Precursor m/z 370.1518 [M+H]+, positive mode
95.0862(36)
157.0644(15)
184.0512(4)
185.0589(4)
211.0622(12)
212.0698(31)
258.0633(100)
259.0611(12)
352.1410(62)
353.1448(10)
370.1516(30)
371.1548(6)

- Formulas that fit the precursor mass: C18H25ClFN3S (+0.9 ppm), C11H16F5N9 (-1.0 ppm), C18H19N5O4 (+2.2 ppm), C10H24ClN9O2S (-4.6 ppm), C15H29Cl2N3OS (+10.0 ppm); 73 CHNOPSFCl formulas within 10 ppm
- Identify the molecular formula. C18H19N5O4
- Predicted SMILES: O=c1c2cnn(-c3ccccc3[N+](=O)[O-])c2ncn1CC1(O)CCCCC1
- Which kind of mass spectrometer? Bruker timsTOF Pro 2
- Collision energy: 20/40/60 eV combined
- Collision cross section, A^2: 184.4
